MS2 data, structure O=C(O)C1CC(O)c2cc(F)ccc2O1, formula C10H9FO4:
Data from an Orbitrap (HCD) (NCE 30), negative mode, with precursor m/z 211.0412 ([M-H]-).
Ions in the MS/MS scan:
<mz>71.013 111.025 139.020 149.040 167.051 211.041</mz>
<abundance>0.07 0.38 1.00 0.02 0.08 0.06</abundance>
